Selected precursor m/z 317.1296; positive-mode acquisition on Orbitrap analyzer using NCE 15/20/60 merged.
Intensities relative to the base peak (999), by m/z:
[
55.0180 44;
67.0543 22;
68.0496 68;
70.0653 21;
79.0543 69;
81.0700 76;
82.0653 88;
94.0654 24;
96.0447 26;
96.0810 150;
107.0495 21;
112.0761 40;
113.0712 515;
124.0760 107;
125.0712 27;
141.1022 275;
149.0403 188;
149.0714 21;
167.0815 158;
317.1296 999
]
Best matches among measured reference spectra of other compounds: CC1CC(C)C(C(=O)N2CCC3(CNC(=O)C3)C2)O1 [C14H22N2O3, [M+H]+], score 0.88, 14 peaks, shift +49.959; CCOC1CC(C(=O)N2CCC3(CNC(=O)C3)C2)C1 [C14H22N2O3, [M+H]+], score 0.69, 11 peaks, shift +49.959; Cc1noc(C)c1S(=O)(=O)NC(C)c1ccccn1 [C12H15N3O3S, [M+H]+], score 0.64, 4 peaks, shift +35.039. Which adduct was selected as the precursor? [M+H]+. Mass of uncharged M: 316.1223. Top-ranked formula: C17H17FN2O3. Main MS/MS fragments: 167.0815 C8H11N2O2+; 149.0403 C9H6FO+; 141.1022 C7H13N2O+; 113.0712 C5H9N2O+; 96.0810 C6H10N+. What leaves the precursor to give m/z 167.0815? C9H7FO. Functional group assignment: amide; lactam; benzene ring; pyrrolidine; furan; aryl fluoride. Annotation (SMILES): O=C1CC2(CCN(C(=O)Cc3coc4cc(F)ccc34)C2)CN1.
